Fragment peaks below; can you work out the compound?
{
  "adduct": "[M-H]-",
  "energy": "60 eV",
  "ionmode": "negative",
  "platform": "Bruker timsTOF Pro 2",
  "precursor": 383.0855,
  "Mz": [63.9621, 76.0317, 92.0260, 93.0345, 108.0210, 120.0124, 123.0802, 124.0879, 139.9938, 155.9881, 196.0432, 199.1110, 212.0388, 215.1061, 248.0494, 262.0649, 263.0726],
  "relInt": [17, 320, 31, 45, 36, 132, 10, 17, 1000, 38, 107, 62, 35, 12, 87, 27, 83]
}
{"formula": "C15H20N4O4S2", "groups": "aniline nitrogen; sulfonamide; benzene ring; pyrazole", "smiles": "[nH]1nc(C(C)C)cc1NS(=O)(=O)c1ccc(S(=O)(=O)NC2CC2)cc1"}
